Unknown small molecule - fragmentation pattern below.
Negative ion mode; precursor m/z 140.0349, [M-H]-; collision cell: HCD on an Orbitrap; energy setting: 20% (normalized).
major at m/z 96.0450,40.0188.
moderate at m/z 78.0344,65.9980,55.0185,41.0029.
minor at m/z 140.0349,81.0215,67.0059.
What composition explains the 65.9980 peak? C3NO-
Neutral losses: CO2 (carbon dioxide) to 96.0450
Which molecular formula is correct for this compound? C6H7NO3
Connectivity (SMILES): CCc1oncc1C(=O)O
